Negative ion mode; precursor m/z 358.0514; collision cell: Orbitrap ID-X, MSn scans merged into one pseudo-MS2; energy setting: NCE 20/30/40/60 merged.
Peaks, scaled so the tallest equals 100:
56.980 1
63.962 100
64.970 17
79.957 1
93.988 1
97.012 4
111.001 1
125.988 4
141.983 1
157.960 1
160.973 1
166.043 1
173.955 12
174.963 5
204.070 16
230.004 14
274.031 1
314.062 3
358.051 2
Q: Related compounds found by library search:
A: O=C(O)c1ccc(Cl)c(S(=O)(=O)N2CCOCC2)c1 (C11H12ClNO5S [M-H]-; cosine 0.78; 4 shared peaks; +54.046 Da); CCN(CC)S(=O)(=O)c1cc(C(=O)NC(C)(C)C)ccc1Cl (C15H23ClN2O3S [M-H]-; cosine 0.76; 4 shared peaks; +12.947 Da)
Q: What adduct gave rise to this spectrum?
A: [M-H]-
Q: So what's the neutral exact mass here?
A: 359.0594
Q: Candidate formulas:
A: C10H19Cl2N5O3S (+0.3 ppm), C15H18ClNO5S (-2.1 ppm), C15H16Cl2FN3O2 (-4.7 ppm), C13H17ClF3NO3S (+4.7 ppm), C19H18ClNS2 (+4.9 ppm); 62 CHNOPSFCl formulas within 5 ppm
Q: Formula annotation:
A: C15H18ClNO5S
Q: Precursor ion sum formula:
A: C15H17ClNO5S-
Q: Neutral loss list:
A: CO2 (carbon dioxide) to 314.062
Q: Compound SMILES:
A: O=C(O)c1cc(Cl)cc(S(=O)(=O)N(CC2CCOC2)C2CC2)c1
Q: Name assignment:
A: 3-chloro-5-{cyclopropyl[(oxolan-3-yl)methyl]sulfamoyl}benzoic acid
